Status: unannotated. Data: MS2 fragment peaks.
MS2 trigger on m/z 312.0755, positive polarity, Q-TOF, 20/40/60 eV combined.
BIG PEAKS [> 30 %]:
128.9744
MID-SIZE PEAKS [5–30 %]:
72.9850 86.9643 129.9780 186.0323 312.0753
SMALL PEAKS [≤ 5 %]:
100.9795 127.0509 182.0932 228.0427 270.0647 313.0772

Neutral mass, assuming [M+H]+: 312.0755 - 1.0073 = 311.0682 Da.
Mass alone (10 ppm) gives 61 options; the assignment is C13H14ClN3O4, error +3.0 ppm, RDBE 8.
Subformula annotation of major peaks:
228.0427 C10H11ClNO3+, loss of C3H4N2O
186.0323 C8H9ClNO2+, loss of C5H6N2O2
182.0932 C8H12N3O2+, loss of C5H3ClO2
128.9744 C5H2ClO2+, loss of C8H13N3O2
72.9850 C3H2Cl+, loss of C10H13N3O4
Output: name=(2R,6R)-4-(2-chlorofuran-3-carbonyl)-2-methyl-6-(5-methyl-1,3,4-oxadiazol-2-yl)morpholine; formula=C13H14ClN3O4; smiles=Clc1occc1C(=O)N1CC(C)OC(c2nnc(C)o2)C1
